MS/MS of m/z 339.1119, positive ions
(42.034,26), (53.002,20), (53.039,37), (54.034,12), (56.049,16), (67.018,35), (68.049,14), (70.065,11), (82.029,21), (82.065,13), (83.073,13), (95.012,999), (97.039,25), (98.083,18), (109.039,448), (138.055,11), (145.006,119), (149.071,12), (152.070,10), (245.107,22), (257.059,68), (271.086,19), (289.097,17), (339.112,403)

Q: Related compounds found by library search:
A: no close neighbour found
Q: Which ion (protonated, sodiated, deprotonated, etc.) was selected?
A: [M+H]+
Q: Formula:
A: C14H18N4O4S
Q: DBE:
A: 8
Q: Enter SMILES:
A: Cn1cc(S(=O)(=O)N2CCCN(C(=O)c3ccco3)CC2)cn1
Q: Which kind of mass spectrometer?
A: Orbitrap ID-X, MSn scans merged into one pseudo-MS2
Q: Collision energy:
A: merged NCE 20/30/40/60
